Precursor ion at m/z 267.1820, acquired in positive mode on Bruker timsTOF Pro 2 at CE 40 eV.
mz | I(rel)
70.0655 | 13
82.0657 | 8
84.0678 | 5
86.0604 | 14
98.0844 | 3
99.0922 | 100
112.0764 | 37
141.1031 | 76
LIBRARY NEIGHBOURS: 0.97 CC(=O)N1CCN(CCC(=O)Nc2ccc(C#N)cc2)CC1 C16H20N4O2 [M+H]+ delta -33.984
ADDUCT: [M+H]+
NEUTRAL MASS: 266.1743
CANDIDATE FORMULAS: C13H22N4O2 (+1.7 ppm), C10H23FN4O3 (-2.6 ppm), C11H27N2O3P (-4.5 ppm), C12H27ClN2O2 (-5.2 ppm); 6 CHNOPSFCl formulas within 10 ppm
FORMULA: C13H22N4O2
FRAGMENTS: 141.1031 C7H13N2O+; 112.0764 C6H10NO+; 99.0922 C5H11N2+
SMILES: CC(=O)N1CCN(Cc2nnc(C(C)(C)C)o2)CC1
